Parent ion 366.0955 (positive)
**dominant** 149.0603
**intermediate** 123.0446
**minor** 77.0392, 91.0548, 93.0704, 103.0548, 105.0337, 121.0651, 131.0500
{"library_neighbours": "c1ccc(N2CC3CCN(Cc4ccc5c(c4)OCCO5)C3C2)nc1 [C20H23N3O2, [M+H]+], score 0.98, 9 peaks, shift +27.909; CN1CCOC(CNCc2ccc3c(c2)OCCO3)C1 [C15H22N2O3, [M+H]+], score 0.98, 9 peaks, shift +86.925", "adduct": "[M+H]+", "neutral_mass": "365.0868", "formula": "C16H19N3O3S2", "fragments": "149.0603 C9H9O2+; 123.0446 C7H7O2+; 121.0651 C8H9O+", "diagnostic_ions": "77.0392 = phenyl", "smiles": "CCN(Cc1ccc2c(c1)OCCO2)C(=O)CSc1nnc(C)s1", "instrument": "Bruker timsTOF Pro 2", "collision_energy": "stepped 20/40/60 eV", "ccs": "183.4"}
